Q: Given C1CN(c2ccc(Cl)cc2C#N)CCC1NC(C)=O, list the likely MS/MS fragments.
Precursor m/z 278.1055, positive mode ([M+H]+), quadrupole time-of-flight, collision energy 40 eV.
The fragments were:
[163.0064,61%] C8H4ClN2+,[165.0221,89%] C8H6ClN2+,[167.0733,68%] C12H9N+,[183.0923,32%] C12H11N2+,[184.0996,31%] C12H12N2+,[191.0382,36%] C10H8ClN2+,[202.0425,48%] C12H9ClN+,[219.0689,100%] C12H12ClN2+
CCS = 161.6
